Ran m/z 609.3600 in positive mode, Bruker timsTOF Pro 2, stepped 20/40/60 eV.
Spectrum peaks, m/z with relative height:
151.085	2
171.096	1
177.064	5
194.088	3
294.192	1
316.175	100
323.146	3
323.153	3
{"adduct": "[2M+Na]+", "formula": "C14H23N5O2", "precursor_ion": "C28H46N10NaO4+", "smiles": "CCn1cc(C(C)NC(=O)NC2CCCN(C)C2=O)cn1"}
